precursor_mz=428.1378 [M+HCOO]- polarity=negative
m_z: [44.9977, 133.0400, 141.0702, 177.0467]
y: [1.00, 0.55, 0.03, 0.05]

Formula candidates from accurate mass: C18H26Cl2F3N (+0.4 ppm), C20H22N3O3P (-0.7 ppm), C21H22ClN3O2 (-1.2 ppm), C16H25ClF3N3S (-3.6 ppm), C15H27Cl2N3O4 (+4.5 ppm); 49 CHNOPSFCl formulas within 5 ppm
Composition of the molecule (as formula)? C21H22ClN3O2
SMILES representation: O=C(NCCn1cc(-c2ccco2)cn1)C1(c2ccc(Cl)cc2)CCCC1
MS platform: Orbitrap ID-X
Collision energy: NCE 60%
